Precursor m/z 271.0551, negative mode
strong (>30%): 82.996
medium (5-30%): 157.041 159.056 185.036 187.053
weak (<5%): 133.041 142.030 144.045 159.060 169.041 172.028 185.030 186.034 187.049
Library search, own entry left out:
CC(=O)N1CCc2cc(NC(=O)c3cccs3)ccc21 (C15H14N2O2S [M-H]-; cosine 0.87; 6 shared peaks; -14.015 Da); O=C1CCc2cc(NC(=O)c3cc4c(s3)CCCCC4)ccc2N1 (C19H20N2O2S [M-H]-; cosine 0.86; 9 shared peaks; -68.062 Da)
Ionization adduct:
[M-H]-
What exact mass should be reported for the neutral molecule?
272.0619
Best-fit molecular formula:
C14H12N2O2S
Main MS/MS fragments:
159.056 C9H7N2O-; 157.041 C9H5N2O-; 82.996 C4H3S-
Structure, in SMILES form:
O=C1CCc2cc(NC(=O)c3cccs3)ccc2N1
MS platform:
Bruker timsTOF Pro 2
Collision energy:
60 eV
CCS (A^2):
164.8
